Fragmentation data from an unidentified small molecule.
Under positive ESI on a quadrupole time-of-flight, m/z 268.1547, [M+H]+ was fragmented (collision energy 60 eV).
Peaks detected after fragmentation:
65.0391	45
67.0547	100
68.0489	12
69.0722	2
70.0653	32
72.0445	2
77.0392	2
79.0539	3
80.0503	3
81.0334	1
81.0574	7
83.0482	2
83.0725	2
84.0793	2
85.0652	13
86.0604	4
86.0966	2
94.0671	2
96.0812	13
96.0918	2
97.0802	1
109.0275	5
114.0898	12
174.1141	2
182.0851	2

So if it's [M+H]+, the molecule itself is 268.1547 - 1.0073 = 267.1474 Da.
Filtering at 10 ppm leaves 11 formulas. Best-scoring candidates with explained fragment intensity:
C14H21NO4 +1.4 ppm, 97%
C12H23F2NOS +2.2 ppm, 94%
C15H17N5 -3.6 ppm, 89%
C7H18FN7O3 +7.1 ppm, 95%
C12H18FN5O -7.9 ppm, 99%
Equal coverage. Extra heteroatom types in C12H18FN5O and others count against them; C14H21NO4 stands (+1.4 ppm, RDBE 5).
Here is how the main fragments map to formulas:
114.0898 C6H12NO+, loss of C8H10O3
109.0275 C6H5O2+, loss of C8H17NO2
96.0812 C6H10N+, loss of C8H12O4
85.0652 C5H9O+, loss of C9H13NO3
81.0574 C5H7N+, loss of C9H15O4
70.0653 C4H8N+, loss of C10H14O4
68.0489 C4H6N+, loss of C10H16O4
67.0547 C5H7+, loss of C9H15NO4
65.0391 C5H5+, loss of C9H17NO4
Annotated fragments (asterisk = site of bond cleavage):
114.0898 *CN(*)CC1CCCO1
85.0652 *CC1CCCO1
67.0547 *C1CC=CC1
65.0391 *C1CC=CC1
Formula C14H21NO4 - structure O=C(O)CCN(CC1CCCO1)C(=O)C1CC=CC1.
No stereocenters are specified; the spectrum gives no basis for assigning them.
